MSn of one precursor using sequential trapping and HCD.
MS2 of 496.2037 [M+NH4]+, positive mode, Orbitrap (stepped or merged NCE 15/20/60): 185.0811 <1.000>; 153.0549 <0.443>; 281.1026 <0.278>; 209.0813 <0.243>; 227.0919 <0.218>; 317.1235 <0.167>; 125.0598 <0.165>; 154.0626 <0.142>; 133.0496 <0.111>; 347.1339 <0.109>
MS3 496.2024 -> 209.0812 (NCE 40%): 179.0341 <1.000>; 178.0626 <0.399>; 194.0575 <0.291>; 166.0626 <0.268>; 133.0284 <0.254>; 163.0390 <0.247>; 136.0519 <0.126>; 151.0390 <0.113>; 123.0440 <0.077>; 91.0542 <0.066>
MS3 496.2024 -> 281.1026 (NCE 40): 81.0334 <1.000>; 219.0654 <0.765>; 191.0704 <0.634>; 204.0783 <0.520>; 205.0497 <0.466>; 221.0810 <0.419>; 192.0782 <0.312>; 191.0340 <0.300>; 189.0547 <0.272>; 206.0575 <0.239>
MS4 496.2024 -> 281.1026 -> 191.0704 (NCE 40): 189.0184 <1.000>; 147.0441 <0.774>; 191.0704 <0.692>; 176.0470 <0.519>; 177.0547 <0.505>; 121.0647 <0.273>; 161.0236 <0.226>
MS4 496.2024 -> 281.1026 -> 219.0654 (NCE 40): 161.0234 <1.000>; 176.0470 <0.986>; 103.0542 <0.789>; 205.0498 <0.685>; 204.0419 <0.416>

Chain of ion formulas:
C20H34NO13+ -(C9H21NO9)-> C11H13O4+
C20H34NO13+ -(C6H17NO7)-> C14H17O6+ -(C3H6O3)-> C11H11O3+
C20H34NO13+ -(C6H17NO7)-> C14H17O6+ -(C2H6O2)-> C12H11O4+
Which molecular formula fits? C20H30O13. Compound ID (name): Kelampayoside A. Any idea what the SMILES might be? COc1cc(OC2OC(COC3OCC(O)(CO)C3O)C(O)C(O)C2O)cc(OC)c1OC.
